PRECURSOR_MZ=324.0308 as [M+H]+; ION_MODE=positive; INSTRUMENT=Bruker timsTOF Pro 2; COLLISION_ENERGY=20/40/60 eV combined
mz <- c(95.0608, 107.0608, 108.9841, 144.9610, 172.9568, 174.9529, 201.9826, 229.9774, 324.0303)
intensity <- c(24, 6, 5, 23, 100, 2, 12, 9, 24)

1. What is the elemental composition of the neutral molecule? C14H11Cl2N3O2
2. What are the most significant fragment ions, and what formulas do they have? 172.9568 C7H3Cl2O+, 144.9610 C6H3Cl2+, 95.0608 C5H7N2+
3. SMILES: O=C(CNC(=O)c1ccc(Cl)cc1Cl)Nc1cccnc1
